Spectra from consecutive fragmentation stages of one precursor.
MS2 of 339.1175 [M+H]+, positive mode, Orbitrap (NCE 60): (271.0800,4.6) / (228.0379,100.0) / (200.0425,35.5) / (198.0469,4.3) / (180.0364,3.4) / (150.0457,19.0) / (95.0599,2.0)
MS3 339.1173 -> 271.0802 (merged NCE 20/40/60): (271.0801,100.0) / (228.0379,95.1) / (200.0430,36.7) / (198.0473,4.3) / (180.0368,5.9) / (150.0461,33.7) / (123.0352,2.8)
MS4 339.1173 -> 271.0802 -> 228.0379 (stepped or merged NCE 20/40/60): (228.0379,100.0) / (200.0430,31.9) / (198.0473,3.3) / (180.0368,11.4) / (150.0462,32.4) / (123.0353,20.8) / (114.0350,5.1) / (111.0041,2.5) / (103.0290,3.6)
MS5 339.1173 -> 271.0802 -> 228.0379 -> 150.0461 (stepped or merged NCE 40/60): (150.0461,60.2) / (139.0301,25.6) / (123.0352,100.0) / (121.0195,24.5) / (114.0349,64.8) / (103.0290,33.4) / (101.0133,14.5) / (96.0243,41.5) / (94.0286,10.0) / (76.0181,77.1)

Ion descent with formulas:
C14H14F3N6O+ -(C3H4N2)-> C11H10F3N4O+ -(C2H5N)-> C9H5F3N3O+
1. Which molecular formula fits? C14H13F3N6O
2. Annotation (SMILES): Cn1nc(C(F)(F)F)c2cc(C(=O)NCCn3cccn3)cnc21
